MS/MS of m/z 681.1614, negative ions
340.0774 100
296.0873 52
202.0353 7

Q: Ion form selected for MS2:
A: [2M-H]-
Q: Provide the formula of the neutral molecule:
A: C14H16FN3O4S
Q: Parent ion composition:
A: C28H31F2N6O8S2-
Q: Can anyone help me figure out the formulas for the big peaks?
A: 340.0774 C14H15FN3O4S-; 296.0873 C13H15FN3O2S-
Q: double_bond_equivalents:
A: 8
Q: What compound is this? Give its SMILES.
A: Cc1cc(C(=O)O)c(F)c(S(=O)(=O)N(C)CCn2cccn2)c1
Q: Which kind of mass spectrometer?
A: Bruker timsTOF Pro 2
Q: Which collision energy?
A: 20 eV
Q: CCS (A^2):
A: 241.2
